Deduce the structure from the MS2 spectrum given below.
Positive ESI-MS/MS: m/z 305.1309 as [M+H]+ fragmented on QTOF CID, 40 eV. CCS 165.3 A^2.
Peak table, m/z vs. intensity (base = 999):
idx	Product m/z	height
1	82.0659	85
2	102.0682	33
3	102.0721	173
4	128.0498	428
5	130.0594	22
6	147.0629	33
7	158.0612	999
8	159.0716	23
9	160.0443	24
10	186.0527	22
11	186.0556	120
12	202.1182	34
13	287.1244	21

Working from [M+H]+: M = 305.1309 - 1.0073 = 304.1236 Da.
Tolerance 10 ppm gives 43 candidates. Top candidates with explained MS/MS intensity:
C16H20N2O2S -3.0 ppm, 89%
C14H14F2N6 -3.9 ppm, 89%
C16H17FN2O3 +4.3 ppm, 98%
C8H21FN4O5S +6.4 ppm, 88%
C19H16N2O2 +8.0 ppm, 85%
m/z 287.1244: C16H16FN2O2+ (C16H17FN2O3); unassigned (C14H14F2N6).
C16H17FN2O3 accounts for the largest share of fragment intensity and is selected (+4.3 ppm, RDBE 9).
Fragment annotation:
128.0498 C9H6N+, loss of C7H12FNO3
102.0721 C5H9FN+, loss of C11H9NO3
82.0659 C5H8N+, loss of C11H10FNO3
Rough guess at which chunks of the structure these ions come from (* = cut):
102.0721 *CC1CC(F)CN1*
With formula C16H17FN2O3, the structure that explains the spectrum is O=C(Cn1ccc2ccccc2c1=O)N1CC(F)CC1CO.
